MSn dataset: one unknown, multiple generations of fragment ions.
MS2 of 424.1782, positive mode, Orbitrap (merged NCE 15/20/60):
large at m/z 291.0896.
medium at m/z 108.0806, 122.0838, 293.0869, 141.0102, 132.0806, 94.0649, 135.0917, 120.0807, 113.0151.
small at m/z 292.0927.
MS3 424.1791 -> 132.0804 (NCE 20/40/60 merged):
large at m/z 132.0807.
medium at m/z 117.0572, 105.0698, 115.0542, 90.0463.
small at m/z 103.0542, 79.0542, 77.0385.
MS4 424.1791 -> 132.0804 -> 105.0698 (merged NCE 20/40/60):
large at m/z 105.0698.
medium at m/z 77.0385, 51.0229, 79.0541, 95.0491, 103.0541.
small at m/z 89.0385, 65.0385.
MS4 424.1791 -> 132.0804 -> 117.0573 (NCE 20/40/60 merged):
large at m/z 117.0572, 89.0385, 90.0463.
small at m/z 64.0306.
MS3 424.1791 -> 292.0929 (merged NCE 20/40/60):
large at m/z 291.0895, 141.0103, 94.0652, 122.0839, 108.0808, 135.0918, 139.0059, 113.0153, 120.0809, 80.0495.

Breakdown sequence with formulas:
C24H27ClN3O2+ -(C15H17ClN2O2)-> C9H10N+ -(CHN)-> C8H9+
C24H27ClN3O2+ -(C15H17ClN2O2)-> C9H10N+ -(CH3)-> C8H7N+
Adduct	[M+H]+
Formula	C24H26ClN3O2
Smiles	Cn1cccc1C(CNC(=O)COc1ccc(Cl)cc1)N1CCc2ccccc2C1
